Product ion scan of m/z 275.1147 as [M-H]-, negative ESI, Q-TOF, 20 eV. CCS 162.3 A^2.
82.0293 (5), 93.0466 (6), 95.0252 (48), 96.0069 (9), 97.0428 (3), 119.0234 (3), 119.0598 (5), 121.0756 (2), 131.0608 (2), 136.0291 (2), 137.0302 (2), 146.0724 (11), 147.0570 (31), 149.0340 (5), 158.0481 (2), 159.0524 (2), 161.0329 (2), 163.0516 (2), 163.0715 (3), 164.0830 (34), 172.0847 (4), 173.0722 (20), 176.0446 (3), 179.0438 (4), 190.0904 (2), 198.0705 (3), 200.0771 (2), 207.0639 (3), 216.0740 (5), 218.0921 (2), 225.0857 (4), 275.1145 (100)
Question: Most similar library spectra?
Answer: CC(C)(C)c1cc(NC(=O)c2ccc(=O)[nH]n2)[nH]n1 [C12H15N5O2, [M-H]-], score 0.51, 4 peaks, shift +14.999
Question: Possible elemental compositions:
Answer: C11H18F2N4S (-0.2 ppm), C13H24O2S2 (+0.7 ppm), C13H16N4O3 (-1.0 ppm), C8H16F4N4O2 (+3.8 ppm); 18 CHNOPSFCl formulas within 10 ppm
Question: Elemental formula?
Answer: C13H16N4O3
Question: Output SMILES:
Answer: C#CCCC1(CCC(=O)NCc2cc(OC)no2)N=N1
